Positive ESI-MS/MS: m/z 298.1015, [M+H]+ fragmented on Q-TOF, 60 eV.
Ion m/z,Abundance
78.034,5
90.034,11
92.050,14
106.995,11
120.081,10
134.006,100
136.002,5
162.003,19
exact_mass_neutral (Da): 297.0936. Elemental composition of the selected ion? C16H16N3OS+. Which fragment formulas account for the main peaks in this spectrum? 162.003 C8H4NOS+; 134.006 C7H4NS+; 120.081 C8H10N+; 92.050 C6H6N+; 90.034 C6H4N+. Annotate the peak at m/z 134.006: C7H4NS+. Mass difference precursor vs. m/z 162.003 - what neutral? C8H12N2. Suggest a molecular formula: C16H15N3OS. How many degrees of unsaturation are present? 11. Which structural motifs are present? amide, benzene ring, pyridine, thiazole. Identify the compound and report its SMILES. CCC(NC(=O)c1ccc2ncsc2c1)c1ccccn1.
